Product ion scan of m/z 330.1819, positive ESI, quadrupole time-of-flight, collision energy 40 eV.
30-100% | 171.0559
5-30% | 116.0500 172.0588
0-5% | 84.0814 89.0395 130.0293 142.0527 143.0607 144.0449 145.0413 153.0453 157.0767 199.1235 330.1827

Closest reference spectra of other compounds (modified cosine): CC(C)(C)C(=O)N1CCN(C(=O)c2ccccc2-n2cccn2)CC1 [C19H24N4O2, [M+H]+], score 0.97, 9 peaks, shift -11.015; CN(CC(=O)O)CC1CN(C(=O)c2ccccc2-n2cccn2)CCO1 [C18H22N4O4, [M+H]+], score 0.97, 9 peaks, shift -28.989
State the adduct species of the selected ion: [M+H]+
Neutral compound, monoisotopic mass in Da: 329.1739
Possible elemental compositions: C18H23N3O3 (+2.1 ppm), C16H28NO4P (-3.0 ppm), C13H23F4N3O2 (+6.0 ppm); 35 CHNOPSFCl formulas within 10 ppm
Which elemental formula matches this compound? C18H23N3O3
Give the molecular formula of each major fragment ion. 171.0559 C10H7N2O+
Groups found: amide; methoxy; benzene ring; morpholine; pyrazole
In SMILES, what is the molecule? c1cccc(-n2nccc2C(=O)N2CC(COC)OC(C)(C)C2)c1
